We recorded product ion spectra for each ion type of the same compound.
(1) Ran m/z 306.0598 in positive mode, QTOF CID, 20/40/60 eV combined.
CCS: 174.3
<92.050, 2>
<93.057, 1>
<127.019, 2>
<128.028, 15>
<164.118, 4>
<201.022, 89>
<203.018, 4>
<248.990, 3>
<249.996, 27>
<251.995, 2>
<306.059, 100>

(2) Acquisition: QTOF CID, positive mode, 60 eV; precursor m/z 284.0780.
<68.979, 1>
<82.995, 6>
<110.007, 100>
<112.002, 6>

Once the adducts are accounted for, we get 283.0706 from 306.0598 as [M+Na]+; 283.0707 from 284.0780 as [M+H]+.
Question: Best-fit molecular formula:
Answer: C13H17NO2S2
Question: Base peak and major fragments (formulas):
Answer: from the [M+H]+ precursor, 110.007 C5H4NS+, 82.995 C4H3S+
Question: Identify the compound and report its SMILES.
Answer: C(c1nc(-c2ccsc2)oc1C)S(=O)CCCC
